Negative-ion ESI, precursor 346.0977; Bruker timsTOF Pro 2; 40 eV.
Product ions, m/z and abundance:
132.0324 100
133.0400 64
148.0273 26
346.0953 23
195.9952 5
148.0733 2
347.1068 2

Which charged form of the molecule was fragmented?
[M-H]-
Elemental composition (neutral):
C15H17N5O3S
Substructures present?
sulfonamide; benzene ring; imidazole
Resolved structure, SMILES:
O=c1[nH]c2ccc(S(=O)(=O)NCC3CCn4ccnc4C3)cc2[nH]1
